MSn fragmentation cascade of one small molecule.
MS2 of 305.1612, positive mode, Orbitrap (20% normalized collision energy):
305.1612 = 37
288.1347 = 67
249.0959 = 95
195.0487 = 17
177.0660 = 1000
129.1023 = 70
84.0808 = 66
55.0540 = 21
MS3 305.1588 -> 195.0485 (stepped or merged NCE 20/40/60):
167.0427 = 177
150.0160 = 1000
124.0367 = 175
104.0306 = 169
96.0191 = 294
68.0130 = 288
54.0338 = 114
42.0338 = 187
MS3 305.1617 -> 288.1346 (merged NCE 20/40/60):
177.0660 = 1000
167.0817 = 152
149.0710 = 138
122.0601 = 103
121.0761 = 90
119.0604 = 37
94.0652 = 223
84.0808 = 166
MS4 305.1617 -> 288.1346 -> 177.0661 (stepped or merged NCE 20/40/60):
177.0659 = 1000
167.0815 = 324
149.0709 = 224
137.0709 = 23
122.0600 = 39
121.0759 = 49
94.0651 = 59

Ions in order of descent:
C15H21N4O3+ -(H3N)-> C15H18N3O3+ -(C6H9NO)-> C9H9N2O2+
In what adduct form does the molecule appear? [M+H]+. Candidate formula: C15H20N4O3. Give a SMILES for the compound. NC(=O)C1CCCCN1C(=O)Cn1cnc2c(c1=O)CCC2.
